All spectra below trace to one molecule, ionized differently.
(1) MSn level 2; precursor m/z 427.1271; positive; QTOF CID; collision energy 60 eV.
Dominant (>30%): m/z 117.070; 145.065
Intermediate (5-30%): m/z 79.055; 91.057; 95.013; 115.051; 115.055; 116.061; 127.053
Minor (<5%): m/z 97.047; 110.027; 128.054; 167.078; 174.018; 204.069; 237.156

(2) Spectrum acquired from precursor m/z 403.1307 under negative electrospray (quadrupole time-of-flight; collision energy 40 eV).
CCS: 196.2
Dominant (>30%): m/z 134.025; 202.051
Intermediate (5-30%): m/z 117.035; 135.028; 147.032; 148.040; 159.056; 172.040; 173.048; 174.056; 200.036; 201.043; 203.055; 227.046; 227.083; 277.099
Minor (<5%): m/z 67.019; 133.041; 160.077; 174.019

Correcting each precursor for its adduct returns 404.1379 from 427.1271 as [M+Na]+, 404.1380 from 403.1307 as [M-H]-.
Which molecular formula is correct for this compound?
C23H20N2O5
Q: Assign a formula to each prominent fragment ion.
from the [M-H]- precursor, 202.051 C11H8NO3-; 200.036 C11H6NO3-; 174.056 C10H8NO2-; 134.025 C7H4NO2-; 117.035 C8H5O-
Translate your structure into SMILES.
CC(NC(=O)COc1cccc(NC(=O)c2ccco2)c1)c1cc2ccccc2o1
